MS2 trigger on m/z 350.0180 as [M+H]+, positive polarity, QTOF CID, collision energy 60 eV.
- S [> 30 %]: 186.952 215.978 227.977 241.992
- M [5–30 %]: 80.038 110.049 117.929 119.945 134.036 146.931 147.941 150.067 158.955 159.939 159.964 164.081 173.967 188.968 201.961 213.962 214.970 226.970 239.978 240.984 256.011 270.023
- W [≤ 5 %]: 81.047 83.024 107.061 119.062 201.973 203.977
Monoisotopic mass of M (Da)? 349.0096
Best-matching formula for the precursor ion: C11H17BrN3O3S+
Major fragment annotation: 241.992 C8H9BrN3O+; 227.977 C7H7BrN3O+; 215.978 C6H7BrN3O+; 186.952 C5H4BrN2O+; 173.967 C4H5BrN3+
Which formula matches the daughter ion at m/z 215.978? C6H7BrN3O+
Going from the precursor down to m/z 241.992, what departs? C3H8O2S
So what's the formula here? C11H16BrN3O3S
Determine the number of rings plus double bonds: 5
Structure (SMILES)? n1c(N2CCS(=O)(=O)CC(C)C2)ncc(Br)c1OC
